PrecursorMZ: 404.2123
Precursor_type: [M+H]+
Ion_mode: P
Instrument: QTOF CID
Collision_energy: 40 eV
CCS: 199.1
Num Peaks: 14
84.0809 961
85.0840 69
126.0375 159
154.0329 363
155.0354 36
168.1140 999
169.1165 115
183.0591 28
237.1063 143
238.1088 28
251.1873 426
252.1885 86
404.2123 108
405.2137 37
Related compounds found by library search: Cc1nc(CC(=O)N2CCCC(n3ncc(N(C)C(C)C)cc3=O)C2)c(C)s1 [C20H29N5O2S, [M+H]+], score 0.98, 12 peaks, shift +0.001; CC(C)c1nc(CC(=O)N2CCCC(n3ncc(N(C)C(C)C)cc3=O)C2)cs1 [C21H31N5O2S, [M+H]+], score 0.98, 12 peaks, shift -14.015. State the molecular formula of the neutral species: C20H29N5O2S. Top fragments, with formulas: 251.1873 C13H23N4O+, 168.1140 C8H14N3O+, 154.0329 C7H8NOS+, 126.0375 C6H8NS+, 84.0809 C5H10N+. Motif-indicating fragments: 84.0809 = tetrahydropyridinium (piperidine type). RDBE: 9. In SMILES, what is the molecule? CCc1nc(CC(=O)N2CCCC(n3ncc(N(C)C(C)C)cc3=O)C2)cs1.
